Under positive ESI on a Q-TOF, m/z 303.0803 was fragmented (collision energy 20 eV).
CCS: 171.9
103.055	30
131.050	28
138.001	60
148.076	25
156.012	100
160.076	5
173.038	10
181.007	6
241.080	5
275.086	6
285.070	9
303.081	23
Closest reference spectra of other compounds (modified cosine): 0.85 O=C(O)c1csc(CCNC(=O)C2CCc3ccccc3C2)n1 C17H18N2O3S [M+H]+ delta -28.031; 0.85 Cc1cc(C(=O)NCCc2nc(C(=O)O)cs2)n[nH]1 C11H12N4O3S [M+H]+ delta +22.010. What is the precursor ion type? [M+H]+. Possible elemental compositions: C8H14N8OS2 (-0.6 ppm), C15H14N2O3S (+1.7 ppm), C7H19ClN6OS2 (-6.6 ppm), C9H14ClF3N4O2 (-9.0 ppm), C8H19N2O6PS (+9.5 ppm); 59 CHNOPSFCl formulas within 10 ppm. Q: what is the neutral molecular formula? C15H14N2O3S. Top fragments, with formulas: 285.070 C15H13N2O2S+, 275.086 C14H15N2O2S+, 181.007 C7H5N2O2S+, 156.012 C6H6NO2S+, 148.076 C9H10NO+, 138.001 C6H4NOS+, 131.050 C9H7O+, 103.055 C8H7+. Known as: 2-[2-({bicyclo[4.2.0]octa-1,3,5-trien-7-yl}formamido)ethyl]-1,3-thiazole-4-carboxylic acid. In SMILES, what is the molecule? O=C(O)c1csc(CCNC(=O)C2Cc3ccccc32)n1.
